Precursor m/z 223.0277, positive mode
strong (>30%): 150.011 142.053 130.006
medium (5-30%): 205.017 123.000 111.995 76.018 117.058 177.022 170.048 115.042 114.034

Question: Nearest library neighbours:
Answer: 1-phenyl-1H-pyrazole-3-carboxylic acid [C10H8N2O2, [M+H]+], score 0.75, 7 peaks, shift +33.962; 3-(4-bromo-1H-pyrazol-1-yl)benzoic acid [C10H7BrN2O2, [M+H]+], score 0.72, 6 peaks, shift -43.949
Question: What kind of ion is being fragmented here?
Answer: [M+H]+
Question: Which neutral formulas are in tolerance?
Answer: C6H8FN2O4P (-0.7 ppm), C10H7ClN2O2 (+3.7 ppm), C8H12ClO3P (-3.8 ppm), C9H7N2O3P (+4.5 ppm); 10 CHNOPSFCl formulas within 5 ppm
Question: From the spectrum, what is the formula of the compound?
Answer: C10H7ClN2O2
Question: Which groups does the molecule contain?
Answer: carboxylic acid; pyridine; aryl chloride
Question: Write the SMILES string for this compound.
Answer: O=C(O)c1cccn1-c1ncccc1Cl
Question: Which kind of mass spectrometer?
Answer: Orbitrap ID-X
Question: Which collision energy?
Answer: NCE 60
